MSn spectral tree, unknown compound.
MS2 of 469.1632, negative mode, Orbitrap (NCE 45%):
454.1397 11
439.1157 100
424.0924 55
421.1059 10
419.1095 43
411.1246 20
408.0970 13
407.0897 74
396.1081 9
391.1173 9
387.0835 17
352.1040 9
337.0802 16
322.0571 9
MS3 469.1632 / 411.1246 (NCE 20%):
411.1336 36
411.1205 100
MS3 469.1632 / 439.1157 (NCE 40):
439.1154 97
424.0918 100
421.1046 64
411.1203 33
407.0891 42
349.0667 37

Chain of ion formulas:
C22H22FN6O5-, minus C3H6O gives C19H16FN6O4-
C22H22FN6O5-, minus C2H6 gives C20H16FN6O5-
adduct	[M-H]-
formula	C22H23FN6O5
class	Benzene and substituted derivatives / Aniline and substituted anilines
smiles	C1(C)(C)Oc2ccc(Nc3nc(Nc4cc(OC)c(OC)c(OC)c4)ncc3F)nc2NC1=O
